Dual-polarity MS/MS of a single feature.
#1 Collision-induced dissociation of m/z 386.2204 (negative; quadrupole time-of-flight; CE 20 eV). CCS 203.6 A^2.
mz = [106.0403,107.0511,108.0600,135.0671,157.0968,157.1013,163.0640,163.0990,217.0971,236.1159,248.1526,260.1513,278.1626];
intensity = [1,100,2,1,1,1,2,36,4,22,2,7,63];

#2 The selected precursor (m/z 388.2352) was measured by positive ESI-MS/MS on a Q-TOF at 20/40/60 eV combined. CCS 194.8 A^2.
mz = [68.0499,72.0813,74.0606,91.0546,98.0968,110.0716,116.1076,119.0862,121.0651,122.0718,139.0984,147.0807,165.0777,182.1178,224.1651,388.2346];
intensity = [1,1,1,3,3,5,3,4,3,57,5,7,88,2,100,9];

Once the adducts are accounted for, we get 387.2277 from 386.2204 as [M-H]-, 387.2279 from 388.2352 as [M+H]+.
Give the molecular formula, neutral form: C20H29N5O3. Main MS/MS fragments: from the [M+H]+ precursor, 224.1651 C13H22NO2+; 165.0777 C7H9N4O+; 147.0807 C10H11O+; 139.0984 C6H11N4+; 122.0718 C6H8N3+. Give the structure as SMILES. Cc1cccc(OCC(O)CN(C(=O)NCc2nnc3n2CCC3)C(C)C)c1.
